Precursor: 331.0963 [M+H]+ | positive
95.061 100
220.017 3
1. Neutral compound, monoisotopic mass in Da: 330.0884
2. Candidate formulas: C11H12F2N6O4 (+0.6 ppm), C16H15ClN4O2 (+2.0 ppm), C13H21ClF2O3S (+6.7 ppm), C17H10N6O2 (+7.6 ppm), C9H20ClN4O5P (+9.2 ppm); 81 CHNOPSFCl formulas within 10 ppm
3. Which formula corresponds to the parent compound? C16H15ClN4O2
4. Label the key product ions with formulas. 220.017 C11H7ClNO2+; 95.061 C5H7N2+
5. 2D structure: C(=O)(Cc1coc(-c2ccc(Cl)cc2)n1)NCc1cnn(C)c1
6. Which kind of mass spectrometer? Bruker timsTOF Pro 2
7. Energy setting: stepped 20/40/60 eV
8. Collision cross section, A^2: 184.4
